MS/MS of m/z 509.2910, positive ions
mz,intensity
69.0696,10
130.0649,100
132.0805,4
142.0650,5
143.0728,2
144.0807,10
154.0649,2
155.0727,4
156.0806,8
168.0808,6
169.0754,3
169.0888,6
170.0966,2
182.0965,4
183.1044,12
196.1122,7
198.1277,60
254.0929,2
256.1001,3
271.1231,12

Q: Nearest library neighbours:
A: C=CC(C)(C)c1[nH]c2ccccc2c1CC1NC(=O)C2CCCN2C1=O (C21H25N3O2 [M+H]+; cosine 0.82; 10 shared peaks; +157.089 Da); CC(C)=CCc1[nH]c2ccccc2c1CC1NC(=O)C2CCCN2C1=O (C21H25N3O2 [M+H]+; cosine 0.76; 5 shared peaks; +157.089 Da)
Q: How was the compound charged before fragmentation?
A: [M+H]+
Q: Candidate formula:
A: C32H36N4O2
Q: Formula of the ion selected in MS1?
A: C32H37N4O2+
Q: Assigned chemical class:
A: Indoles and derivatives / Pyrroloindoles
Q: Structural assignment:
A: C1(=O)C2CC3(C(C)(C)C=C)c4ccccc4NC3N2C(=O)C2CC3(C(C)(C)C=C)c4ccccc4NC3N12
Q: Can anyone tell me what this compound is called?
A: Amauromine
Q: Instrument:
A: Orbitrap ID-X
Q: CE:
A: 60% (normalized)
